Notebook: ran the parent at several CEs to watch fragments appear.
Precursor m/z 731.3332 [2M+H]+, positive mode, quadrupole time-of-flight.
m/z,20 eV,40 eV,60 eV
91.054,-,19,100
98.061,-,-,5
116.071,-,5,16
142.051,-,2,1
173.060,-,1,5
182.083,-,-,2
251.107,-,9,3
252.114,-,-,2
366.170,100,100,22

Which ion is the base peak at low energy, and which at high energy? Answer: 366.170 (C22H24NO4+) and 91.054 (C7H7+), respectively.
Fragments	366.170 C22H24NO4+, 116.071 C5H10NO2+, 91.054 C7H7+
Formula	C22H23NO4
Smiles	O=C(O)C1CCN(C(=O)C2CC2c2ccc(OCc3ccccc3)cc2)C1
